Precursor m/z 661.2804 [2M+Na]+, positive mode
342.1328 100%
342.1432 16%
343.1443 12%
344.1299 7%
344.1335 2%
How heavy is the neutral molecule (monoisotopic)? 319.1453. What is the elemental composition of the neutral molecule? C14H25NO5S. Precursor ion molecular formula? C28H50N2NaO10S2+. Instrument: Bruker timsTOF Pro 2. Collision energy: 20 eV. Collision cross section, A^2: 248.8.
